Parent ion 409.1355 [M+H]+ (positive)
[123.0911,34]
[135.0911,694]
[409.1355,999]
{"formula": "C18H24N4O3S2", "fragments": "135.0911 C8H11N2+; 123.0911 C7H11N2+", "smiles": "CN(C)c1ccc(CNC(=O)C2CCN(S(=O)(=O)c3cccs3)CC2)cn1", "instrument": "Orbitrap ID-X", "collision_energy": "20% (normalized)"}
